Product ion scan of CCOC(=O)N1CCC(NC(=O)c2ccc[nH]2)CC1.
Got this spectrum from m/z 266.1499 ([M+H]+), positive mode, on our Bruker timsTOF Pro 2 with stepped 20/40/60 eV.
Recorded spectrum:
30-100%	94.0294 [C5H4NO+] / 127.0873 [C6H11N2O+] / 128.0713 [C6H10NO2+] / 156.1024 [C8H14NO2+] / 173.1291 [C8H17N2O2+]
5-30%	84.0817 [C5H10N+] / 112.1124 [C7H14N+] / 220.1087 [C11H14N3O2+]
0-5%	153.0665 [C7H9N2O2+] / 199.1088 [C9H15N2O3+]
CCS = 158.2
